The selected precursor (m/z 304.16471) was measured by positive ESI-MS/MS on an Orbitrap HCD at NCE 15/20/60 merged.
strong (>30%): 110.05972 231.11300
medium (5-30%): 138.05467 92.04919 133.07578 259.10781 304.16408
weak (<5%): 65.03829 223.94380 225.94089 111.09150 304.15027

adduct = [M+H]+
formula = C16H21N3O3
smiles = Cc1cccc(C(=O)N2C(C(=O)N(C)C)CC3OCCC32)n1
